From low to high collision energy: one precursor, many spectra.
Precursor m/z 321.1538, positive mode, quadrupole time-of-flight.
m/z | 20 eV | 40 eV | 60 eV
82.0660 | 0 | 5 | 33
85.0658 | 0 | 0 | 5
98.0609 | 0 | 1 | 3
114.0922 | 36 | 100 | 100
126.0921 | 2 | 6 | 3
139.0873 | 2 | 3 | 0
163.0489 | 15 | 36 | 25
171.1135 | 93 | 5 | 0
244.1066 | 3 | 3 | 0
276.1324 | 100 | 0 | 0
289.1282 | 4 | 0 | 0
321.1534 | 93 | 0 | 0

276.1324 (C12H17F3N3O+) is most intense at low collision energy but is overtaken by 114.0922 (C6H12NO+) at high collision energy.
adduct	[M+H]+
fragments	276.1324 C12H17F3N3O+, 171.1135 C8H15N2O2+, 163.0489 C6H6F3N2+, 114.0922 C6H12NO+, 82.0660 C5H8N+
formula	C13H19F3N4O2
smiles	COCC1(C(N)=O)CCCN1Cc1nccn1CC(F)(F)F
